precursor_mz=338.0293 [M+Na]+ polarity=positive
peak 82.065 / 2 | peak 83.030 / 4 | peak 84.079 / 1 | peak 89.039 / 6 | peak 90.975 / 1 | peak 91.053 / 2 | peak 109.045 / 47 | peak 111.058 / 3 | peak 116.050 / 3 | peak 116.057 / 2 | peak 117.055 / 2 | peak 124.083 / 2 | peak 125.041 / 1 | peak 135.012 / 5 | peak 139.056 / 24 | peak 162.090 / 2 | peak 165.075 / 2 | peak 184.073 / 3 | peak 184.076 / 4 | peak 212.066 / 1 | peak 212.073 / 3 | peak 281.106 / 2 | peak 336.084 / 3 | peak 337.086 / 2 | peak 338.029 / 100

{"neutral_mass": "315.0399", "candidate_formulas": "C11H8F3N5OS (-0.3 ppm), C13H14FNO3S2 (+0.5 ppm), C8H6F5N5O3 (+3.2 ppm); 68 CHNOPSFCl formulas within 10 ppm", "formula": "C13H14FNO3S2", "fragments": "139.056 C8H8FO+; 109.045 C7H6F+; 89.039 C7H5+; 83.030 C5H4F+", "rdbe": "7", "smiles": "COc1ccc(F)cc1CS(=O)(=O)Cc1csc(C)n1", "instrument": "Bruker timsTOF Pro 2", "collision_energy": "stepped 20/40/60 eV", "ccs": "173.8"}
